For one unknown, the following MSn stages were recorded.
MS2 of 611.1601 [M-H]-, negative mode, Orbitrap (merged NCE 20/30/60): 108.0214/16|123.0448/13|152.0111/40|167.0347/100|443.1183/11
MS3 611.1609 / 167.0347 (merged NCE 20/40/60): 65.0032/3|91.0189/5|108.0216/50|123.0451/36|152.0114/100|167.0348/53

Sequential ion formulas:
C27H31O16-, minus C19H24O12 gives C8H7O4-
- What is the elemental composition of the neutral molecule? C27H32O16
- Which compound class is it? Phenylpropanoids and polyketides > Tannins > Hydrolyzable tannins
- Proposed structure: C1(OC2C(Oc3ccc(C(=O)O)cc3OC)OC(CO)C(O)C2O)OCC(O)(COC(=O)c2ccc(O)c(OC)c2)C1O
